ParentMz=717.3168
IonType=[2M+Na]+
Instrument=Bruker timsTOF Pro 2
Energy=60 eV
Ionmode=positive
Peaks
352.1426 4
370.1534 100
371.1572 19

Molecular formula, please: C21H21N3O2.
